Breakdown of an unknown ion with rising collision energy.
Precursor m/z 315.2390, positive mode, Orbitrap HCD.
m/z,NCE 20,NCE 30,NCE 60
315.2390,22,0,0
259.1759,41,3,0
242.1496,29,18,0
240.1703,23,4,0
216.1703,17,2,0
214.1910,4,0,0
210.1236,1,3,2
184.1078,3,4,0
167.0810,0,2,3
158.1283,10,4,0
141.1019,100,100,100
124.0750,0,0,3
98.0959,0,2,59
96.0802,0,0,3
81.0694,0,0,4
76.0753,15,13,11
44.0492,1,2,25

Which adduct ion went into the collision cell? [M+H]+
What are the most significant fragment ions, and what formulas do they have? 259.1759 C11H23N4O3+, 242.1496 C11H20N3O3+, 240.1703 C12H22N3O2+, 216.1703 C10H22N3O2+, 158.1283 C7H16N3O+, 141.1019 C7H13N2O+, 98.0959 C6H12N+, 76.0753 C3H10NO+
Neutral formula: C15H30N4O3
In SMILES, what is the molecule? C(=O)(NCCOC)NCC1CCN(C(=O)NC(C)(C)C)CC1
